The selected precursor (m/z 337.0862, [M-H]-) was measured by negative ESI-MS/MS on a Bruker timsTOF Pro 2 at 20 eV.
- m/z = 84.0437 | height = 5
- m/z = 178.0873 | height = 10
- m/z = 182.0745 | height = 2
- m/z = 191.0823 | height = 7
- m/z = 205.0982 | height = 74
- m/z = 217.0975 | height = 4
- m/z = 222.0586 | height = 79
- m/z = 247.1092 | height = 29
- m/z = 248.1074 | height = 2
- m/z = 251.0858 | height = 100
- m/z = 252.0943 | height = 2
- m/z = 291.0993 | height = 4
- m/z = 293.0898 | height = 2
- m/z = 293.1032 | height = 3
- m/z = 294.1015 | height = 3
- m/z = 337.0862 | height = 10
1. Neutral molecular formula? C15H18N2O5S
2. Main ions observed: 291.0993 C14H15N2O5-; 251.0858 C12H15N2O2S-; 247.1092 C13H15N2O3-; 222.0586 C11H12NO2S-; 217.0975 C12H13N2O2-; 205.0982 C11H13N2O2-; 191.0823 C10H11N2O2-; 178.0873 C10H12NO2-
3. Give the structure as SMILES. COc1ccc(CNC(=O)C2CSCN2C(C)=O)cc1C(=O)O
4. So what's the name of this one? 5-{[(3-acetyl-1,3-thiazolidin-4-yl)formamido]methyl}-2-methoxybenzoic acid
